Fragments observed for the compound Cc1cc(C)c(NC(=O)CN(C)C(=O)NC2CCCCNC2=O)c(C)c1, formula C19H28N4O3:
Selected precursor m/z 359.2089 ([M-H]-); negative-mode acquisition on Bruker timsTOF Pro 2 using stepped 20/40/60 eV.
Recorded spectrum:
(134.0979 28) = C9H12N-
(144.0821 3) = C10H10N-
(187.1244 10) = C12H15N2-
(205.1348 100) = C12H17N2O-
